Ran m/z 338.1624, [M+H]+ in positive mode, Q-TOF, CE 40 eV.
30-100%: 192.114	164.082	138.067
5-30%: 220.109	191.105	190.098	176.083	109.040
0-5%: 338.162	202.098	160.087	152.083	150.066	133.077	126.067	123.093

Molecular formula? C18H19N5O2. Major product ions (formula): 192.114 C10H14N3O+; 164.082 C8H10N3O+; 138.067 C6H8N3O+. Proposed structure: COc1ccnc(N2CCC(c3nc(-c4ccccc4)no3)CC2)n1.
